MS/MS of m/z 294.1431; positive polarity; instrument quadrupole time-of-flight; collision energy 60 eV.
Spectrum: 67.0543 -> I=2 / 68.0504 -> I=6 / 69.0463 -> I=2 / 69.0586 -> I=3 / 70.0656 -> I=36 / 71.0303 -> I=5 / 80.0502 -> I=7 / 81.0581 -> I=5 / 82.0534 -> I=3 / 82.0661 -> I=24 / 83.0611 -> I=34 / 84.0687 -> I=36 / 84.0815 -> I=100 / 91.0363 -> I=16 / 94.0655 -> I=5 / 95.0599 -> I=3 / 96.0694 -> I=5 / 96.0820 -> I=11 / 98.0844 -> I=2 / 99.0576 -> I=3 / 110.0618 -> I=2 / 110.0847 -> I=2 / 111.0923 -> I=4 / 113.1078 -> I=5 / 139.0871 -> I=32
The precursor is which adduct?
[M+H]+
Neutral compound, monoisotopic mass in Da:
293.1351
Composition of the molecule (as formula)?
C12H18F3N3O2
What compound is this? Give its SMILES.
CC(CC(F)(F)F)NC(=O)N1CCN(C2CC2)C(=O)C1
